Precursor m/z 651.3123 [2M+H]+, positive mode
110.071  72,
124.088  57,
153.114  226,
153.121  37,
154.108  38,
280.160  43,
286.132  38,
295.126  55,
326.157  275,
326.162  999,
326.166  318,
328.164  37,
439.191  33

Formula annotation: C17H19N5O2
Main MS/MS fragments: 326.162 C17H20N5O2+, 286.132 C14H16N5O2+, 153.114 C7H13N4+, 124.088 C6H10N3+, 110.071 C5H8N3+
What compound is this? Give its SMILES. CN(Cc1nnc2n1CCC2)C(=O)C1CC(=O)Nc2ccccc21
Which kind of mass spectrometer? Bruker timsTOF Pro 2
Collision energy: 40 eV
CCS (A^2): 245.1
